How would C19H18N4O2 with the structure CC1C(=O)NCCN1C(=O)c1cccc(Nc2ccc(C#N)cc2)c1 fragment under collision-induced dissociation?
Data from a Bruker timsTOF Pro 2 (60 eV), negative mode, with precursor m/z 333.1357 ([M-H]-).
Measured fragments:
STRONG [above 30% of base peak] at m/z 117.046 [C7H5N2-] 191.061 [C13H7N2-].
MEDIUM [5-30%] at m/z 90.035 [C6H4N-] 190.052 [C13H6N2-] 193.075 [C13H9N2-] 218.072 [C14H8N3-] 219.092 [C15H11N2-].
WEAK [below 5%] at m/z 247.086 [C16H11N2O-].
CCS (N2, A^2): 184.1
